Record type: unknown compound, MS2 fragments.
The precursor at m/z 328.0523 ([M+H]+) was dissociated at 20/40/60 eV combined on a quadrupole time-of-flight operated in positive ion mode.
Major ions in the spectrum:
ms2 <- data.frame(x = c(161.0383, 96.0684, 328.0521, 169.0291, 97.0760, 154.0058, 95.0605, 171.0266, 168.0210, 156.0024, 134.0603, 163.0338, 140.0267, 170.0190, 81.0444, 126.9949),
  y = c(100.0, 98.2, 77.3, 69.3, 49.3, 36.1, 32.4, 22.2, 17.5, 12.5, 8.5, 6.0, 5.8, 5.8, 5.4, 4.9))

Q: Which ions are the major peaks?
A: 168.0210 C8H7ClNO+, 154.0058 C7H5ClNO+, 140.0267 C7H7ClN+, 134.0603 C8H8NO+, 97.0760 C5H9N2+, 96.0684 C5H8N2+, 95.0605 C5H7N2+, 81.0444 C4H5N2+
Q: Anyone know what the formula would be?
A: C13H14ClN3O3S
Q: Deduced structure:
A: Cc1n[nH]c(C)c1S(=O)(=O)N1CCOc2ccc(Cl)cc21
